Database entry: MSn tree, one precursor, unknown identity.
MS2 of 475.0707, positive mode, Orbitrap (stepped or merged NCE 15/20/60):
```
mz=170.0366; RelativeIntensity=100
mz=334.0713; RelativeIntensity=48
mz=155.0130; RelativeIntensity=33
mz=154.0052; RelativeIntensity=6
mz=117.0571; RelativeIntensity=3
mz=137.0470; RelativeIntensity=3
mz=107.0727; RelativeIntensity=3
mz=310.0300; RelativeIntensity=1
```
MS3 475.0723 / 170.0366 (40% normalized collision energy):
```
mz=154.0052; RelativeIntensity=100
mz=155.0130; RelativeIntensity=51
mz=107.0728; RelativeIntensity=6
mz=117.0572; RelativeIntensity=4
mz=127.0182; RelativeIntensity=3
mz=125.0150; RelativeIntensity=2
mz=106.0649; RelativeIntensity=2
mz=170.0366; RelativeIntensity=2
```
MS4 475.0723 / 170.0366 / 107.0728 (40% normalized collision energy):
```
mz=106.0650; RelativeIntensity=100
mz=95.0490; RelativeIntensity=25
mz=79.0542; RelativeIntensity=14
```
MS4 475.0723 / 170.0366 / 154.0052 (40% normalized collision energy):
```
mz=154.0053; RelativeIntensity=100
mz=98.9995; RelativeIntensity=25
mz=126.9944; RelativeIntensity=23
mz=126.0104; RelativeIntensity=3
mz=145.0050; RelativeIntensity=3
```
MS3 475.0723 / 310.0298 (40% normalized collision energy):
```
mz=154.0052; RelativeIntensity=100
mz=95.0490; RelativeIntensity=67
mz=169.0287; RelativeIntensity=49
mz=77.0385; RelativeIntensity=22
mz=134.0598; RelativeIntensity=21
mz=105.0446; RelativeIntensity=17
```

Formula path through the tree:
C22H20ClN2O6S+, minus C14H11NO5S gives C8H9ClNO+, minus CClO gives C7H9N+
C22H20ClN2O6S+, minus C14H11NO5S gives C8H9ClNO+, minus CH4 gives C7H5ClNO+
C22H20ClN2O6S+, minus C8H7NO3 gives C14H13ClNO3S+
Question: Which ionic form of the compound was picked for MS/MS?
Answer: [M+H]+
Question: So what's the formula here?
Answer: C22H19ClN2O6S
Question: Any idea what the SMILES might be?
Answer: c1(OC)ccc(Cl)cc1N(CC(=O)Nc1ccc2c(c1)OCO2)S(=O)(=O)c1ccccc1
